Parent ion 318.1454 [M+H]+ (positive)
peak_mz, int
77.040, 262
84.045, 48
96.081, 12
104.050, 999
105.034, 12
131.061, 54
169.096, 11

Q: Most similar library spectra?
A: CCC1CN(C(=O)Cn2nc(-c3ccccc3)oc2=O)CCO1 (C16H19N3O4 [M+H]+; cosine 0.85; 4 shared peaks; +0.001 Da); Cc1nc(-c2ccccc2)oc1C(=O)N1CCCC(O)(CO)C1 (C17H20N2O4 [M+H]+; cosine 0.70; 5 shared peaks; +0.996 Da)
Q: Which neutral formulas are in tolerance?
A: C16H25ClFNS (+0.3 ppm), C16H19N3O4 (+1.8 ppm), C17H15N7 (-2.4 ppm), C16H22ClF2NO (+7.3 ppm), C13H23N3O4S (-8.8 ppm); 41 CHNOPSFCl formulas within 10 ppm
Q: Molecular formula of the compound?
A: C16H19N3O4
Q: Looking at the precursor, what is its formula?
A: C16H20N3O4+
Q: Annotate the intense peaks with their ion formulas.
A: 131.061 C8H7N2+, 84.045 C4H6NO+, 77.040 C6H5+
Q: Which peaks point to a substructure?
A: 77.040 = phenyl
Q: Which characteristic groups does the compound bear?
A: amide, benzene ring, morpholine
Q: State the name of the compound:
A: 3-[2-(2,5-dimethylmorpholin-4-yl)-2-oxoethyl]-5-phenyl-2,3-dihydro-1,3,4-oxadiazol-2-one
Q: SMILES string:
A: CC1CN(C(=O)Cn2nc(-c3ccccc3)oc2=O)C(C)CO1
Q: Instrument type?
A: Bruker timsTOF Pro 2
Q: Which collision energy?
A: 60 eV
Q: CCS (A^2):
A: 175.8
